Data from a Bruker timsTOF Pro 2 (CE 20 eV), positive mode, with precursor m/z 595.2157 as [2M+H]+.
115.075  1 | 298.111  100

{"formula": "C14H19NO4S", "groups": "amide, benzene ring", "smiles": "CS(=O)c1cccc(NC(=O)COCC2CCCO2)c1", "name": "N-(3-methanesulfinylphenyl)-2-[(oxolan-2-yl)methoxy]acetamide"}
